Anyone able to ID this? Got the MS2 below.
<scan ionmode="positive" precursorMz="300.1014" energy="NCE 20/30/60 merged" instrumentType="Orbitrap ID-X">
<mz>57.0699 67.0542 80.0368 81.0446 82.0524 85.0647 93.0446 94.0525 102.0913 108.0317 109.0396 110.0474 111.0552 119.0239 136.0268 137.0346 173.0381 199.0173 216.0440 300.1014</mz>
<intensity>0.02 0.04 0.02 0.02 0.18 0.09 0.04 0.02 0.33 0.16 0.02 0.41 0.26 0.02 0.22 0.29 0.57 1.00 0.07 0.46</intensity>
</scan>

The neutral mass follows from [M+H]+ as 300.1014 - 1.0073 = 299.0941 Da.
5 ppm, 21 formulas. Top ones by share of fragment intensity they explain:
C10H11F2N7O2 -0.4 ppm, 100%
C12H17N3O4S +0.5 ppm, 100%
C7H18ClN7O2S +3.4 ppm, 80%
C13H10FN7O +3.5 ppm, 78%
Equal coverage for C12H17N3O4S and C10H11F2N7O2 in the MS/MS; the formula we report is C12H17N3O4S (+0.5 ppm, RDBE 6).
Subformula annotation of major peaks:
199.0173 C7H7N2O3S+, loss of C5H11NO
173.0381 C6H9N2O2S+, loss of C6H9NO2
111.0552 C5H7N2O+, loss of C7H11NO3S
110.0474 C5H6N2O+, loss of C7H12NO3S
108.0317 C5H4N2O+, loss of C7H14NO3S
102.0913 C5H12NO+, loss of C7H6N2O3S
82.0524 C4H6N2+, loss of C8H12NO4S
Record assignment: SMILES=C(=O)(Nc1ccc(S(C)(=O)=O)nc1)NC1CCOCC1; formula=C12H17N3O4S
